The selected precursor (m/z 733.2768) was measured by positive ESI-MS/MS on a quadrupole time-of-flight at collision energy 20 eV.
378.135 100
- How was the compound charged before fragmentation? [2M+Na]+
- Computed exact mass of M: 355.1445
- Molecular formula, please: C18H18FN5O2
